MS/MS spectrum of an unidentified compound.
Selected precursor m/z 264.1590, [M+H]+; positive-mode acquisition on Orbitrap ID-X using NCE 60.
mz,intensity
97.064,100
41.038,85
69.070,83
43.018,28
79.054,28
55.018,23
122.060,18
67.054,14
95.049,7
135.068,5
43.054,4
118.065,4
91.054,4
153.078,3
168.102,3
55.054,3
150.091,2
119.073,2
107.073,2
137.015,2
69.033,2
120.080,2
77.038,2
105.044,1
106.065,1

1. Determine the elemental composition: C15H21NO3
2. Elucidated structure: COc1cc(CCO)ccc1NC(=O)C1CC1(C)C
